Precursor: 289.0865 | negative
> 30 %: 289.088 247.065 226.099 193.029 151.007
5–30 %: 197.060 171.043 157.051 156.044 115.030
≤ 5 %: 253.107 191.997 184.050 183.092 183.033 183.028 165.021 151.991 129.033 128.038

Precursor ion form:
[M-H]-
Possible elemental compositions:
C14H15ClN4O (+1.2 ppm), C11H15F5O3 (-1.2 ppm), C11H16ClFN4O2 (-2.8 ppm), C8H16F2N2O7 (+4.2 ppm); 49 CHNOPSFCl formulas within 10 ppm
Which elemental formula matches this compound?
C14H15ClN4O
Parent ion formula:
C14H14ClN4O-
Fragmentation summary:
253.107 C14H13N4O-; 226.099 C13H12N3O-; 193.029 C8H6ClN4-; 157.051 C8H5N4-; 156.044 C10H6NO-
Annotated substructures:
amide, benzene ring, aryl chloride
Which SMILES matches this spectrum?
c1ncnn1-c1ccc(NC(=O)C2CCCC2)cc1Cl
Instrument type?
Bruker timsTOF Pro 2
Energy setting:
40 eV
Collision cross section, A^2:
170.2
